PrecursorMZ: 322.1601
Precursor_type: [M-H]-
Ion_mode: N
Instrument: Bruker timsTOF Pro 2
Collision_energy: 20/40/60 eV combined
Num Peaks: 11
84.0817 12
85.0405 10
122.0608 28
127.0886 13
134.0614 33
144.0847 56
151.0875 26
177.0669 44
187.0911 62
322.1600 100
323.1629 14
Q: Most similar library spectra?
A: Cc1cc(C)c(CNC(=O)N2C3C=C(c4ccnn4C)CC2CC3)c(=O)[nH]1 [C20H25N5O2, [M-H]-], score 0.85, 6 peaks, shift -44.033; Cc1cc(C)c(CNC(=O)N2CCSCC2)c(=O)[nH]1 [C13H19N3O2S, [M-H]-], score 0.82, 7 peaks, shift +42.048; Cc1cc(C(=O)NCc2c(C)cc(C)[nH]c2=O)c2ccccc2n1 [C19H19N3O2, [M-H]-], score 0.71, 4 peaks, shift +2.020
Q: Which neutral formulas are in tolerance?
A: C14H19F2N7 (+1.2 ppm), C13H26FN3O3S (-1.6 ppm), C16H25N3O2S (+1.9 ppm), C11H20F3N7O (-2.4 ppm), C14H24F3N3S (+9.5 ppm); 28 CHNOPSFCl formulas within 10 ppm
Q: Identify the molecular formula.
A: C16H25N3O2S
Q: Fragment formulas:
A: 187.0911 C8H15N2OS-; 177.0669 C9H9N2O2-; 144.0847 C7H14NS-; 134.0614 C8H8NO-; 122.0608 C7H8NO-
Q: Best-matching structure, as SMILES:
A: Cc1cc(C)c(CNC(=O)N2CCSC(C(C)C)C2)c(=O)[nH]1
